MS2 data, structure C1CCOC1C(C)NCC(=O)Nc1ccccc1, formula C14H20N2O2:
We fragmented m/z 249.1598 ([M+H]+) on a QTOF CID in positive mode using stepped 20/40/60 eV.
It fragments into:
**MAJOR [> 30 %]** 128.1078 [C7H14NO+]
**MODERATE [5–30 %]** 99.0811 [C6H11O+] / 249.1595 [C14H21N2O2+] / 84.0810 [C5H10N+] / 94.0656 [C6H8N+] / 151.0871 [C8H11N2O+]
**MINOR [≤ 5 %]** 97.0655 [C6H9O+] / 110.0974 [C7H12N+] / 81.0700 [C6H9+] / 77.0391 [C6H5+]
CCS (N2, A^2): 161.0
